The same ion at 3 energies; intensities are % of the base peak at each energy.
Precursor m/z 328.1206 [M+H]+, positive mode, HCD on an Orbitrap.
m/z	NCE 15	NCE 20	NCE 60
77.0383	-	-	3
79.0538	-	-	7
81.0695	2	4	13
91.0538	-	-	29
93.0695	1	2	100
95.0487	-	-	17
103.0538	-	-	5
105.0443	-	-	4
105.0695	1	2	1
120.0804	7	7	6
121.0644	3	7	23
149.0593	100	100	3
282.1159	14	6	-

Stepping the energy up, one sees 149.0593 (C9H9O2+) lose its lead to 93.0695 (C7H9+).
- Major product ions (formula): 282.1159 C14H20NO3S+, 149.0593 C9H9O2+, 121.0644 C8H9O+, 93.0695 C7H9+, 91.0538 C7H7+, 81.0695 C6H9+
- Which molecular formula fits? C15H21NO5S
- Elucidated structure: Cc1cccc(C(NS(=O)(=O)CC2CCCCO2)C(=O)O)c1
- Which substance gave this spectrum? 2-(3-methylphenyl)-2-[(oxan-2-yl)methanesulfonamido]acetic acid
